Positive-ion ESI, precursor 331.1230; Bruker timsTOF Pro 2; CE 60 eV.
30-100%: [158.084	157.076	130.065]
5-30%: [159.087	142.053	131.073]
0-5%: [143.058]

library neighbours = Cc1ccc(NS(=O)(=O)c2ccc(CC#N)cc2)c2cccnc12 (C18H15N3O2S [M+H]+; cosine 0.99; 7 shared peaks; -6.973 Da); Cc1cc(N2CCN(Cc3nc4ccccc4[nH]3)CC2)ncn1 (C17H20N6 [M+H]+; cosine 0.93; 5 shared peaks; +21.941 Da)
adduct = [M+H]+
formula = C16H18N4O2S
smiles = Cc1nn(C)c(C)c1S(=O)(=O)Nc1ccc(C)c2ncccc12
